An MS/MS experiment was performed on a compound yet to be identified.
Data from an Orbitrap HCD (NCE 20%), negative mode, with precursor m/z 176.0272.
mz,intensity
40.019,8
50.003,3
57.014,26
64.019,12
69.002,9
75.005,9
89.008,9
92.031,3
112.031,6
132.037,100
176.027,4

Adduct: [M-H]-
Formula: C5H5F2N3O2
Name: 5-(difluoromethyl)-1-methyl-1H-1,2,3-triazole-4-carboxylic acid
Smiles: Cn1nnc(C(=O)O)c1C(F)F
